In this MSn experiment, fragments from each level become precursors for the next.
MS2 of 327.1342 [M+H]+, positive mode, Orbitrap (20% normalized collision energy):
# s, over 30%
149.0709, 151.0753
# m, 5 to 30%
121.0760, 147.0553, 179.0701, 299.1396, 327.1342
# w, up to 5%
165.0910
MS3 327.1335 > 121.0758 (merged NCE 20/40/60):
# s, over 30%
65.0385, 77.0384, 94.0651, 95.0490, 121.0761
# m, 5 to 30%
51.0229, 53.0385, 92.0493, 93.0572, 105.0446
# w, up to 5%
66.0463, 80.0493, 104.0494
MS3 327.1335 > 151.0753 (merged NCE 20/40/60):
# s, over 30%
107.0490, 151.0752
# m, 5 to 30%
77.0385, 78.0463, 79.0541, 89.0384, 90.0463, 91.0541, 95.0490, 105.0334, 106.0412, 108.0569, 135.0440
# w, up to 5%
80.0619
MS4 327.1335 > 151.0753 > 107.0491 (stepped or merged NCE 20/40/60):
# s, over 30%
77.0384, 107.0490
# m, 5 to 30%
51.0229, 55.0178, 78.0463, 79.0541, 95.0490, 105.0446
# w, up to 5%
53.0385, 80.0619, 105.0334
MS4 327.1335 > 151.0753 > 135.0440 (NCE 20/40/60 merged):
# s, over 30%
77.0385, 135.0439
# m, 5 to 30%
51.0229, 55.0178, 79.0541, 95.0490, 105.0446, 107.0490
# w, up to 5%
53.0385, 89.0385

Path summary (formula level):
C18H19N2O4+ -(C11H10O4)-> C7H9N2+
C18H19N2O4+ -(C9H8N2O2)-> C9H11O2+ -(C2H4O)-> C7H7O+
C18H19N2O4+ -(C9H8N2O2)-> C9H11O2+ -(CH4)-> C8H7O2+
Formula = C18H18N2O4
Smiles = COc1ccc(CC(=O)N2CC(=O)Nc3ccccc32)cc1OC
